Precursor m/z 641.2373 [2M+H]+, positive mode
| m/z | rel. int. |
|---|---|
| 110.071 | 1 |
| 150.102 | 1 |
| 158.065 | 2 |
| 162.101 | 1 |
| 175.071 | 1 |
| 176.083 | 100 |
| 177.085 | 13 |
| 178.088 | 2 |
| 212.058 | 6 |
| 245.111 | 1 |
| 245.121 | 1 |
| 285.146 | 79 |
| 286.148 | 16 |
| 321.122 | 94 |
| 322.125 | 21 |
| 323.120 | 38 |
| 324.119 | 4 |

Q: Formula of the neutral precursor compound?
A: C14H17ClN6O
Q: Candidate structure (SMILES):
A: O=c1[nH]ncc(N2CCC(c3nncn3C3CC3)CC2)c1Cl
Q: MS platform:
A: Bruker timsTOF Pro 2
Q: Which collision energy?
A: 60 eV
Q: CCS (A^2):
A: 231.5
